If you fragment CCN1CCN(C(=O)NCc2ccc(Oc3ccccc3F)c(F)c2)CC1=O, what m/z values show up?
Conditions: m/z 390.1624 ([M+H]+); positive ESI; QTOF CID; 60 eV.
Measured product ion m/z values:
Abundant [> 30 %] | 91.054 [C7H7+], 95.029 [C6H4F+], 121.063, 171.059, 204.040, 219.061
Less abundant [5–30 %] | 93.070, 121.066
